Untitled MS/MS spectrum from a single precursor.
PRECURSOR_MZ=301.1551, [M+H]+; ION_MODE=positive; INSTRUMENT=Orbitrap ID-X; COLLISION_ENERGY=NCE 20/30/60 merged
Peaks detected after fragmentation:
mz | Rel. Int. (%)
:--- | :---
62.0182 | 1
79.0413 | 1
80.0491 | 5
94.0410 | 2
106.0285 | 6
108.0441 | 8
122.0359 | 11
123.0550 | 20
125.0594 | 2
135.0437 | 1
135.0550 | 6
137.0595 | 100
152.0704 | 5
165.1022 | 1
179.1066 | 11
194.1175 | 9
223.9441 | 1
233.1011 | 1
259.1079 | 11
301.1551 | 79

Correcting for [M+H]+, the parent compound comes out at 301.1551 - 1.0073 = 300.1478 Da.
A 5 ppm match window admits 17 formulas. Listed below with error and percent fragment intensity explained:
C17H20N2O3 +1.4 ppm, 98%
C11H26Cl2N4O -1.8 ppm, 67%
C14H21FN2O4 -2.4 ppm, 98%
C12H21ClN6O +4.3 ppm, 86%
C11H21N6O2P +4.9 ppm, 93%
Tied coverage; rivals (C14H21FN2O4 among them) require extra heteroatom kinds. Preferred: C17H20N2O3, +1.4 ppm, RDBE 9.
Diagnostic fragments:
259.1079 C14H15N2O3+, loss of propene (C3H6)
179.1066 C11H15O2+, loss of C6H6N2O
137.0595 C8H9O2+, loss of C9H12N2O
123.0550 C6H7N2O+, loss of C11H14O2
122.0359 C7H6O2+, loss of C10H15N2O
Pieces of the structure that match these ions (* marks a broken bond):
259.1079 *Oc1ccc(CNC(=O)c2cccnc2)cc1OC
179.1066 *Cc1ccc(OCCC)c(OC)c1
123.0550 *NC(=O)c1cccnc1
122.0359 *Oc1ccc(*)cc1OC
Structure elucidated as CCCOc1ccc(CNC(=O)c2cccnc2)cc1OC; its formula is C17H20N2O3.
